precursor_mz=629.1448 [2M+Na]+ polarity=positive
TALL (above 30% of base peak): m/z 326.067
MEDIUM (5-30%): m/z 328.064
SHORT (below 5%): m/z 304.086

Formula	C12H17NO6S
Instrument	Bruker timsTOF Pro 2
Collision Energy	20 eV
Ccs	230.8
